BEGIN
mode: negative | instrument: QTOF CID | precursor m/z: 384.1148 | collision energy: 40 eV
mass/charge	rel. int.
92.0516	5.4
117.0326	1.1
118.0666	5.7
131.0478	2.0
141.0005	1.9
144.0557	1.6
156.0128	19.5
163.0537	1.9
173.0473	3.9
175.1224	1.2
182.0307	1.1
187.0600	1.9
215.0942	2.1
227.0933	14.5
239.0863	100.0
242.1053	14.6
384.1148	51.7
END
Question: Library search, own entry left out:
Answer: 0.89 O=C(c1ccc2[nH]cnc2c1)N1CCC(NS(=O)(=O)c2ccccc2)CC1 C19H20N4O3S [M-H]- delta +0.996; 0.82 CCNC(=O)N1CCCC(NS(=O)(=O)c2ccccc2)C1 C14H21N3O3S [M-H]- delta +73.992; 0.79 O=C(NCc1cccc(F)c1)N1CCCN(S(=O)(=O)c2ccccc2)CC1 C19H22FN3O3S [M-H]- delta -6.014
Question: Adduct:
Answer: [M-H]-
Question: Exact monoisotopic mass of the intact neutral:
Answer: 385.1209
Question: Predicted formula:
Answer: C18H19N5O3S
Question: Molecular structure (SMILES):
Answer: O=C(c1ccc2[nH]nnc2c1)N1CCC(NS(=O)(=O)c2ccccc2)CC1
